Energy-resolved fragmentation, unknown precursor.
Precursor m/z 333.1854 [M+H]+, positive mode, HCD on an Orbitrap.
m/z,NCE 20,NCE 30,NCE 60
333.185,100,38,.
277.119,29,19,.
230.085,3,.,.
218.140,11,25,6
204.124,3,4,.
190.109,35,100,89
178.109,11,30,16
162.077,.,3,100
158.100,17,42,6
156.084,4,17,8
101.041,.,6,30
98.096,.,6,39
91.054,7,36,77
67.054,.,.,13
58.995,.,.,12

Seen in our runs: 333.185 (C16H25N6S+) tops the low-energy scan, 162.077 (C7H8N5+) tops the high-energy scan.
{"fragments": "218.140 C11H16N5+; 190.109 C9H12N5+; 178.109 C8H12N5+; 162.077 C7H8N5+; 158.100 C8H16NS+; 156.084 C8H14NS+; 101.041 C5H9S+; 98.096 C6H12N+", "formula": "C16H24N6S", "smiles": "Cn1cnc2c(N3CCCN(C4CCSCC4)CC3)ncnc21"}
